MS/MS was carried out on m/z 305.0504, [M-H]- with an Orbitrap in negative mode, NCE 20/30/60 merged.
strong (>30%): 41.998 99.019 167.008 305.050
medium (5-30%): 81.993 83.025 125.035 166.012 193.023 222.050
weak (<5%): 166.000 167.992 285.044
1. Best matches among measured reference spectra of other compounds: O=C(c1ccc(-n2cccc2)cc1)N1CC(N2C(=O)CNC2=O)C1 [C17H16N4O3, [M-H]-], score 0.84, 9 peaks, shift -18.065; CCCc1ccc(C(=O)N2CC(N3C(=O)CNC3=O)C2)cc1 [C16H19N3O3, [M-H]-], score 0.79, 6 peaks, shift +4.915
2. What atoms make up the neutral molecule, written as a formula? C13H11FN4O2S
3. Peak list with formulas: 167.008 C7H4FN2S-, 99.019 C3H3N2O2-, 41.998 CNO-
4. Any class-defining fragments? 41.998 = cyanate
5. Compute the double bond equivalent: 10
6. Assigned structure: O=C1CNC(=O)N1C1CN(c2nc3c(F)cccc3s2)C1
